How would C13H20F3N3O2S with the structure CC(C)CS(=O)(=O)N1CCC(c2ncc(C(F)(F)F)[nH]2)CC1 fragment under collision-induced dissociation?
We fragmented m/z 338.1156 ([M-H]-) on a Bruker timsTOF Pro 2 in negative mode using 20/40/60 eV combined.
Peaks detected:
dominant (30-100%): 218.0915 / 338.1162 | intermediate (5-30%): 161.0332 / 216.0756 | minor (0-5%): 136.0436 / 178.0785 / 189.0642 / 198.0848
CCS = 171.5
